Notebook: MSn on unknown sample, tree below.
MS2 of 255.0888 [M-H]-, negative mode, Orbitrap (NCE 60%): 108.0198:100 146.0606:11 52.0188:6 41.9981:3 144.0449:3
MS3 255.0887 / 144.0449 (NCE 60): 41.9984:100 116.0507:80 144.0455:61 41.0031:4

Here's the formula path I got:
C13H11N4O2-, minus C4H5N3O gives C9H6NO-
Question: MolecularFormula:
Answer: C13H12N4O2
Question: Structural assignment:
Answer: O=C1CCc2cc(C(=O)Nc3ccn[nH]3)ccc2N1
